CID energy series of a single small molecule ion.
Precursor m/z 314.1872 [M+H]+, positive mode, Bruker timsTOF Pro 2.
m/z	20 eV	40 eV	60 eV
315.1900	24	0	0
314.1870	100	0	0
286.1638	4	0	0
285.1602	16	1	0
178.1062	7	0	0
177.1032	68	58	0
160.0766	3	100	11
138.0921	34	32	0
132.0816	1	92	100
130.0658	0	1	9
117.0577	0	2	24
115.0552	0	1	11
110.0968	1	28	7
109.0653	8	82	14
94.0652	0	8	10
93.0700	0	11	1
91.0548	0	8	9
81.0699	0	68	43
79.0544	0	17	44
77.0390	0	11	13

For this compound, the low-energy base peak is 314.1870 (C18H24N3O2+) and the high-energy base peak is 132.0816 (C9H10N+).
Main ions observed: 285.1602 C17H21N2O2+; 177.1032 C10H13N2O+; 160.0766 C10H10NO+; 138.0921 C8H12NO+; 132.0816 C9H10N+; 117.0577 C8H7N+; 115.0552 C9H7+; 110.0968 C7H12N+
Determine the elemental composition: C18H23N3O2
SMILES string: C1CC2(CCN1)CC2C(=O)N1CC(C(N)=O)Cc2ccccc21
